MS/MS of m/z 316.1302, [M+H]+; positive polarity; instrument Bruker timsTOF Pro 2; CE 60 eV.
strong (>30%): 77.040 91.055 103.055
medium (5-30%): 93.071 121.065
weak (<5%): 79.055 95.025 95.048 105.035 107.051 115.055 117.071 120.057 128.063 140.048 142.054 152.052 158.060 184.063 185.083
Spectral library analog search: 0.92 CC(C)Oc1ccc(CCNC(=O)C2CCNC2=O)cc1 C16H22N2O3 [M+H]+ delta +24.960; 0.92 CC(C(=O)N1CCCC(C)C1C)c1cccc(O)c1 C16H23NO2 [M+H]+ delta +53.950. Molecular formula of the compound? C16H17N3O4. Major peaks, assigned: 103.055 C8H7+, 91.055 C7H7+, 77.040 C6H5+. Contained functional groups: carboxylic acid; amide; benzene ring. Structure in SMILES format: CCOc1cccc(CCNC(=O)c2cnc(C(=O)O)cn2)c1.
